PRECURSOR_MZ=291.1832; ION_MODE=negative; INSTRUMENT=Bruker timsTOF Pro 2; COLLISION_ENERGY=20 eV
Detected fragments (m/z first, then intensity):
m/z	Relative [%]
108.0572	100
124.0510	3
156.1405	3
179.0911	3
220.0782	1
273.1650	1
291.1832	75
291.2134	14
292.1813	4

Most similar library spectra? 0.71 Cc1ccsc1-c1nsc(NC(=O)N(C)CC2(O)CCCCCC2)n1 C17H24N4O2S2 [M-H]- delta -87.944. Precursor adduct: [M-H]-. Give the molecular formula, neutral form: C15H24N4O2. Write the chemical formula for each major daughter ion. 108.0572 C5H6N3-. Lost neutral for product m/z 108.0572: C10H17NO2. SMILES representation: Cc1nnccc1NC(=O)N(C)CC1(O)CCCCCC1.
